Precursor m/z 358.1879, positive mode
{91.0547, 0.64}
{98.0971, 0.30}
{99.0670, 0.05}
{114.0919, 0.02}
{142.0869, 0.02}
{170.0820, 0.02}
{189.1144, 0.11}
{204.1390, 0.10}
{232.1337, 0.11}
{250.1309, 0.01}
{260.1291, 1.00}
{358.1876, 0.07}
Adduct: [M+H]+
Candidate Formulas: C18H23N5O3 (+1.5 ppm), C15H30ClF2N3S (-3.0 ppm), C13H32ClN5S2 (+5.2 ppm), C15H24F5N3O (-9.3 ppm); 46 CHNOPSFCl formulas within 10 ppm
Formula: C18H23N5O3
Smiles: C1(OCc2ccccc2)CCCCN(CC(=O)Nc2nncn2C)C1=O
Instrument: Bruker timsTOF Pro 2
Collision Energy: stepped 20/40/60 eV
Ccs: 177.0
